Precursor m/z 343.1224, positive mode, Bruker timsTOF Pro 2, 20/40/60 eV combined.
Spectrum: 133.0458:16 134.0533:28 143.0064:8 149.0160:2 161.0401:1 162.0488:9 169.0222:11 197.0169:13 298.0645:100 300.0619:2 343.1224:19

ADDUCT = [M+H]+
FORMULA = C16H20ClFN2O3
GROUPS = carboxylic acid; amide; tertiary amine; benzene ring; aryl fluoride; aryl chloride
SMILES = CN(C)CCN(CC(=O)O)C(=O)C1CC1c1c(F)cccc1Cl
